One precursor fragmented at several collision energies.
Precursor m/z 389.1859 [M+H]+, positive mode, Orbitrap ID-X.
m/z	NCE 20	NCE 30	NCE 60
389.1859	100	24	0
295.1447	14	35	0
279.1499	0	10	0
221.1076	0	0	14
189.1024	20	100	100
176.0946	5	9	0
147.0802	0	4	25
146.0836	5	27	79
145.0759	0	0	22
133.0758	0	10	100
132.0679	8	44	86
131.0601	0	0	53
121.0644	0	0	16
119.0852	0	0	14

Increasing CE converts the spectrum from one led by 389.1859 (C24H25N2O3+) to one led by 189.1024 (C11H13N2O+).
fragments: 295.1447 C18H19N2O2+; 279.1499 C18H19N2O+; 221.1076 C15H13N2+; 189.1024 C11H13N2O+; 147.0802 C10H11O+; 146.0836 C9H10N2+; 145.0759 C9H9N2+; 133.0758 C8H9N2+
formula: C24H24N2O3
smiles: Cc1ccc(OCC(O)Cn2c(COc3ccccc3)nc3ccccc32)cc1
